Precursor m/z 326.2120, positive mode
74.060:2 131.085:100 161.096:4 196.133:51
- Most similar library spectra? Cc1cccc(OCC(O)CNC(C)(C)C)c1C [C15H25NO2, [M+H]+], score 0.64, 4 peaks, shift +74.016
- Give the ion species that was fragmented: [M+H]+
- What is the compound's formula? C21H27NO2
- Neutral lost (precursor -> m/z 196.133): C10H10
- Best-matching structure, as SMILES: CCc1ccccc1OCC(O)CNC1CCCc2ccccc21
- Which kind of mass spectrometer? Orbitrap ID-X
- Collision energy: NCE 20%
